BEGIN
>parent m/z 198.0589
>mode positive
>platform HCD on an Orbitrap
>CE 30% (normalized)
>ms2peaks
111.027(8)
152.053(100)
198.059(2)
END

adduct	[M+H]+
formula	C9H11NO2S
precursor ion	C9H12NO2S+
fragments	152.053 C8H10NS+; 111.027 C6H7S+
smiles	n1c(C)sc2c1C(C(=O)O)CCC2
